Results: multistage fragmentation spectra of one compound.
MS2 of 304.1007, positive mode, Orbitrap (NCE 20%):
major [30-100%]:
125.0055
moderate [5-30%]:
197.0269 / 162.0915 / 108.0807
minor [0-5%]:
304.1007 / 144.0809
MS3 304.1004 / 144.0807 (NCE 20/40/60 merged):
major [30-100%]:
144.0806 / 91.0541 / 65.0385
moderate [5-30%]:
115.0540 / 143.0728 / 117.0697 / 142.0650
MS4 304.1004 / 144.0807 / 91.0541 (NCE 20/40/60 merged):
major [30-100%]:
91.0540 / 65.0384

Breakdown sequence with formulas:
C16H18NO3S+, minus C6H8O3S gives C10H10N+, minus C3H3N gives C7H7+
Adduct: [M+H]+
Formula: C16H17NO3S
Smiles: Cc1ccccc1NC(=O)CCS(=O)(=O)c1ccccc1
